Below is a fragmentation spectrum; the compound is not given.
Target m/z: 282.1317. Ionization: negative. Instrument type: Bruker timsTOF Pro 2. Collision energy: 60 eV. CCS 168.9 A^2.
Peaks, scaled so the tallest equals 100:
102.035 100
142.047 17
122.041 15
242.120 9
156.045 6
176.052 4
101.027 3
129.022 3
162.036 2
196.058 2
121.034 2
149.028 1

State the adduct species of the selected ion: [M-H]-
Major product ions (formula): 142.047 C7H6F2N-; 122.041 C7H5FN-; 102.035 C7H4N-
Looking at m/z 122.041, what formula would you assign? C7H5FN-
From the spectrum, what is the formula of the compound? C15H19F2NO2
Key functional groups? amide; benzene ring
Q: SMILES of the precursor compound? CC(C(=O)Nc1cccc(C(F)F)c1)C1CCOCC1
What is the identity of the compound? N-[3-(difluoromethyl)phenyl]-2-(oxan-4-yl)propanamide
